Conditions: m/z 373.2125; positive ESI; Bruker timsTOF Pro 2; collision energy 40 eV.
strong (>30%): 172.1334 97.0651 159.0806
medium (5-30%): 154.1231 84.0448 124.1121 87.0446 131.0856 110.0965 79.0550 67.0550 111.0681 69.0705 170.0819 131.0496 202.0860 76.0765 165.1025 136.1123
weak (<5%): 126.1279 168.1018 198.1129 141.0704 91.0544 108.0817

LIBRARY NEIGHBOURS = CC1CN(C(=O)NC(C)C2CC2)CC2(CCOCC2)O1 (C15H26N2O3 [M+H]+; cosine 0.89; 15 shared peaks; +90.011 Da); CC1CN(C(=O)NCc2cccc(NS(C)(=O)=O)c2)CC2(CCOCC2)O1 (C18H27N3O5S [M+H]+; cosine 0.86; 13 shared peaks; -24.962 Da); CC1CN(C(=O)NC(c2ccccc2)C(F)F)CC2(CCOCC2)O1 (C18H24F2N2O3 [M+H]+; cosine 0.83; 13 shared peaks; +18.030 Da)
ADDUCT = [M+H]+
CANDIDATE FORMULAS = C21H28N2O4 (+0.8 ppm), C11H26F2N8O4 (+1.9 ppm), C21H31ClF2O (+5.6 ppm), C16H34F2N2OS2 (-7.6 ppm), C16H26F2N6O2 (-8.9 ppm); 55 CHNOPSFCl formulas within 10 ppm
FORMULA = C21H28N2O4
SMILES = Cc1oc2ccccc2c1CCNC(=O)N1CC(C)OC2(CCOCC2)C1
